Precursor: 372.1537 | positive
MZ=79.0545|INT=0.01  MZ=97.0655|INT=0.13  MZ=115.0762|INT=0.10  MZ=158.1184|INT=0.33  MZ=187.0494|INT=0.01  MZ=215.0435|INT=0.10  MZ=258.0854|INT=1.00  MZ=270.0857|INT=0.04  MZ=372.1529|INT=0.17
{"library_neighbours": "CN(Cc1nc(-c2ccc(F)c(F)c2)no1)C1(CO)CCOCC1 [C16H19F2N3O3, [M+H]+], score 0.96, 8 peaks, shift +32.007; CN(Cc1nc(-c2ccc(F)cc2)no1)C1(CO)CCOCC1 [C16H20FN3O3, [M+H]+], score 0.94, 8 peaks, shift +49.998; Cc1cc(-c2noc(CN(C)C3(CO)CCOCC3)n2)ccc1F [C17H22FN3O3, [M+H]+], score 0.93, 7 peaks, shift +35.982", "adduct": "[M+H]+", "candidate_formulas": "C12H23F6N3OS (-0.5 ppm), C13H22N7O4P (-1.8 ppm), C17H20F3N3O3 (+2.0 ppm), C13H27FN3O4PS (+5.5 ppm), C20H17N7O (-8.2 ppm); 83 CHNOPSFCl formulas within 10 ppm", "formula": "C17H20F3N3O3", "smiles": "CN(Cc1nc(-c2ccc(C(F)(F)F)cc2)no1)C1(CO)CCOCC1", "instrument": "Bruker timsTOF Pro 2", "collision_energy": "20 eV", "ccs": "190.4"}
